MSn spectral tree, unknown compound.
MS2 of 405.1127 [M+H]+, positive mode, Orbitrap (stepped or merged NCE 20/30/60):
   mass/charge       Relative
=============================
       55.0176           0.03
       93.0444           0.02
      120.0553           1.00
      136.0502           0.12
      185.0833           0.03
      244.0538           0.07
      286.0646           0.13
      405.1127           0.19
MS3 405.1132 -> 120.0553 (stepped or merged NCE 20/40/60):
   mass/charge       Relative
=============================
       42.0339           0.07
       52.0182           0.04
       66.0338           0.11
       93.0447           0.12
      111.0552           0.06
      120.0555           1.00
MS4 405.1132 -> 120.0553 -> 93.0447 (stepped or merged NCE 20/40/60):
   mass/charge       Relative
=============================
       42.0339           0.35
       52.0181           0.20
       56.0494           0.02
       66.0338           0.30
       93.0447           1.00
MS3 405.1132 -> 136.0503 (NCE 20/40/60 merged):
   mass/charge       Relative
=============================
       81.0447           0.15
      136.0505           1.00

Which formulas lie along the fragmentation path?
C20H17N6O2S+ -(C14H11N3O2S)-> C6H6N3+ -(CHN)-> C5H5N2+
1. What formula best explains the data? C20H16N6O2S
2. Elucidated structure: Cc1sc(NC(=O)c2nccn3ccnc23)nc1-c1ccc2c(c1)CCC(=O)N2
